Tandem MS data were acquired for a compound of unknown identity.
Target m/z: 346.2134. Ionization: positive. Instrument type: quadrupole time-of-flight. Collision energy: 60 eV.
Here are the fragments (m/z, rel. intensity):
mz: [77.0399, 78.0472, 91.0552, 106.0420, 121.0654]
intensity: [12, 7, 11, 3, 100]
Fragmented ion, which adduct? [M+H]+. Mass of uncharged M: 345.2052. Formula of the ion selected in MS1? C19H28N3O3+. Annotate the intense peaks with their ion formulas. 121.0654 C8H9O+; 91.0552 C7H7+; 77.0399 C6H5+. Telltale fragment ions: 121.0654 = methoxybenzyl, 91.0552 = benzyl/tropylium, 77.0399 = phenyl. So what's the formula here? C19H27N3O3. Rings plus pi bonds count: 8. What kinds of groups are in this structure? alcohol; methoxy; tertiary amine; benzene ring; piperidine; pyrazole. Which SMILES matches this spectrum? c1cc(COCC(O)CN2CCC(c3cn[nH]c3)CC2)ccc1OC.
